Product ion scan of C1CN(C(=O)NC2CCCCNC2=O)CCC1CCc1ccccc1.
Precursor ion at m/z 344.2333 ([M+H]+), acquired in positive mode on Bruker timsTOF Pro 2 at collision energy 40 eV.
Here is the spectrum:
| m/e | abundance |
| ---: | ---: |
| 84.0813 | 6 |
| 91.0549 | 25 |
| 105.0703 | 3 |
| 111.0922 | 8 |
| 117.0703 | 17 |
| 127.0873 | 7 |
| 129.0708 | 3 |
| 131.0859 | 15 |
| 145.1019 | 6 |
| 155.0821 | 46 |
| 171.1174 | 4 |
| 190.1596 | 100 |
| 216.1389 | 5 |
